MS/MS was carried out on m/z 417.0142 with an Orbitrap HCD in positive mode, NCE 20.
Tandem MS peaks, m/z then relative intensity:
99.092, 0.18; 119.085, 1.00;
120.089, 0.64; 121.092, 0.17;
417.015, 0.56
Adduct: [M+H]+
Neutral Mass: 416.0055
Formula: C15H17IN2O2S
Precursor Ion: C15H18IN2O2S+
Fragments: 99.092 C5H11N2+
Rdbe: 8
Name: ML-7
Smiles: O=S(=O)(c1cccc2c(I)cccc12)N1CCCNCC1
